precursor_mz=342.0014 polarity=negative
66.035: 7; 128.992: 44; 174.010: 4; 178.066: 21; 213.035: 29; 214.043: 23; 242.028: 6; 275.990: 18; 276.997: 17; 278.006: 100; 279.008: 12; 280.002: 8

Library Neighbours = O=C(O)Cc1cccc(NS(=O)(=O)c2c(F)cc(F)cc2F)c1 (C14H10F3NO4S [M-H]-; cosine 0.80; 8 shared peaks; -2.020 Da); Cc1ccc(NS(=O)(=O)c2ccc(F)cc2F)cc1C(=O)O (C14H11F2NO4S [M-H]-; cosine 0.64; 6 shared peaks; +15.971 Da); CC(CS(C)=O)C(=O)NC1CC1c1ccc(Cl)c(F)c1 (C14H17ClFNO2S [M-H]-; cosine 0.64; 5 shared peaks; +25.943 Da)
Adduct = [M-H]-
Formula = C14H11ClFNO4S
Precursor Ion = C14H10ClFNO4S-
Fragments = 242.028 C13H8NO2S-, 128.992 C6H3ClF-
Smiles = O=C(O)Cc1cccc(NS(=O)(=O)c2cc(Cl)ccc2F)c1
Name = 2-[3-(5-chloro-2-fluorobenzenesulfonamido)phenyl]acetic acid
Instrument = Bruker timsTOF Pro 2
Collision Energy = 40 eV
Ccs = 170.7
